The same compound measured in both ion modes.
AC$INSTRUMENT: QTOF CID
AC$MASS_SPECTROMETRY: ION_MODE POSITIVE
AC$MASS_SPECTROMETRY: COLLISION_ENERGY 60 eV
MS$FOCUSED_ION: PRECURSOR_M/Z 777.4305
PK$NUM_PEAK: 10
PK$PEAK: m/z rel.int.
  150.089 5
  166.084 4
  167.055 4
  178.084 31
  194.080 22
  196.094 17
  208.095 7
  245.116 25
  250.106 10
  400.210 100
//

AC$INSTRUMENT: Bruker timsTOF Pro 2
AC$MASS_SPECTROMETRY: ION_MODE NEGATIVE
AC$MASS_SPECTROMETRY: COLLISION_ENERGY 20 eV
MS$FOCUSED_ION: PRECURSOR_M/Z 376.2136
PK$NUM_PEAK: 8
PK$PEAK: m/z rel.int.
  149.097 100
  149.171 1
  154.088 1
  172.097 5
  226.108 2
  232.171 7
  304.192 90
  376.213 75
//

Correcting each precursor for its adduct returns 377.2206 from 777.4305 as [2M+Na]+, 377.2209 from 376.2136 as [M-H]-.
Formula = C21H31NO5
Fragments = from the [2M+Na]+ precursor, 400.210 C21H31NNaO5+, 250.106 C11H17NNaO4+, 196.094 C8H15NNaO3+, 194.080 C8H13NNaO3+, 178.084 C8H13NNaO2+
Smiles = C(CN(C(=O)C(C)Oc1cc(C)ccc1C(C)C)C1CCOCC1)C(=O)O
